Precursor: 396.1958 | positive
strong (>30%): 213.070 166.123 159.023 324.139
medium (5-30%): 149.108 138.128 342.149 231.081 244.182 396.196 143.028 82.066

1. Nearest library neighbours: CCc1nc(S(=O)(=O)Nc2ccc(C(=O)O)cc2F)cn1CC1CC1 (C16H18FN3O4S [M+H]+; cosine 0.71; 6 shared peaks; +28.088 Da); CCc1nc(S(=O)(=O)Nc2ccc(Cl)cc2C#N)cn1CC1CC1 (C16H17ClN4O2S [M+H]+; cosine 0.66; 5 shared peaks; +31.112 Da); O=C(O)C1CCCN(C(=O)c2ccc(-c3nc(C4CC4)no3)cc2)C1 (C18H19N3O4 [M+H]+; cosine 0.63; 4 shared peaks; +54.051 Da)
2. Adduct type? [M+H]+
3. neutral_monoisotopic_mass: 395.1879
4. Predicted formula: C19H29N3O4S
5. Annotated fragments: 342.149 C15H24N3O4S+; 324.139 C15H22N3O3S+; 166.123 C10H16NO+; 149.108 C9H13N2+; 138.128 C9H16N+
6. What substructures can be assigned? carboxylic acid; sulfonamide; pyrrolidine; imidazole
7. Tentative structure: CCc1nc(S(=O)(=O)N2CC(C(=O)O)C(C3CCCC3)C2)cn1CC1CC1
8. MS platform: Bruker timsTOF Pro 2
9. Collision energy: 40 eV
10. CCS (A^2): 196.7
